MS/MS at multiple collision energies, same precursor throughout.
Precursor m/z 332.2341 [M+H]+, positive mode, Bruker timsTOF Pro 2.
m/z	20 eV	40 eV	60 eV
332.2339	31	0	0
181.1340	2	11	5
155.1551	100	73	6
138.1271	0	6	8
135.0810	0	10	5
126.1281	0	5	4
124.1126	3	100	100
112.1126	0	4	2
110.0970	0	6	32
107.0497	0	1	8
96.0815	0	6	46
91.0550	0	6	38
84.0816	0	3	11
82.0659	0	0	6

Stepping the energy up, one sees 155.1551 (C9H19N2+) lose its lead to 124.1126 (C8H14N+).
FRAGMENTS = 181.1340 C10H17N2O+, 155.1551 C9H19N2+, 135.0810 C9H11O+, 124.1126 C8H14N+, 110.0970 C7H12N+, 96.0815 C6H10N+, 91.0550 C7H7+, 84.0816 C5H10N+
FORMULA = C19H29N3O2
SMILES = N(Cc1ccccc1OCC)C(=O)N1CCCC1C1CCCN1C
